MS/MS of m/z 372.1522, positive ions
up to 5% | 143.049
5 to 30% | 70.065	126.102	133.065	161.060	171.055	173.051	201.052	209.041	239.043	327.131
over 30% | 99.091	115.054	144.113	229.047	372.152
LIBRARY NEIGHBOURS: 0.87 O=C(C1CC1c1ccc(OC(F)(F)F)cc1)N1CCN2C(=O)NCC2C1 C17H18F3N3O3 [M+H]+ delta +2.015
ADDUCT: [M+H]+
FORMULA: C17H20F3N3O3
FRAGMENTS: 229.047 C11H8F3O2+, 144.113 C6H14N3O+, 115.054 C9H7+
SMILES: c1(OC(F)(F)F)ccc(C2CC2C(=O)N2CCN(CC(N)=O)CC2)cc1
INSTRUMENT: Orbitrap ID-X
COLLISION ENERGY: stepped or merged NCE 20/30/60
